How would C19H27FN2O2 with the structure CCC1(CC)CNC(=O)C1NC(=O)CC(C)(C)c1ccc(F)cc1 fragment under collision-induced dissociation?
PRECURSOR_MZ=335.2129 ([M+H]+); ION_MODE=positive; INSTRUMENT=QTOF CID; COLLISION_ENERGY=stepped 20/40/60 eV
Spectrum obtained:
+++ 30-100% at m/z 335.2140 [C19H28FN2O2+]; 157.1343 [C8H17N2O+]; 137.0767 [C9H10F+]; 109.0452 [C7H6F+]; 100.1124 [C6H14N+].
++ 5-30% at m/z 317.2039 [C19H26FN2O+]; 140.1078 [C8H14NO+].
+ 0-5% at m/z 129.1391 [C7H17N2+]; 97.1015 [C7H13+].
CCS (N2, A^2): 173.3
